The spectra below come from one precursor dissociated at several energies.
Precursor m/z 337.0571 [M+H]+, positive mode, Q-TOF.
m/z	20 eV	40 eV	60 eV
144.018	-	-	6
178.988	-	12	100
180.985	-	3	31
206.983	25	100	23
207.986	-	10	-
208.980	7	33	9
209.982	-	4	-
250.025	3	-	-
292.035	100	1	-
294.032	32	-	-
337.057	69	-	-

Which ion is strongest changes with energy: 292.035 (C12H10ClF3NO2+) at the low end, 178.988 (C7H3ClF3+) at the high end.
Q: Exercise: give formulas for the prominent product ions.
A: 292.035 C12H10ClF3NO2+; 206.983 C8H3ClF3O+; 178.988 C7H3ClF3+
Q: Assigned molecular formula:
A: C13H12ClF3N2O3
Q: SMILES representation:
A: C1CN(C(=O)c2cc(Cl)cc(C(F)(F)F)c2)CC(C(N)=O)O1
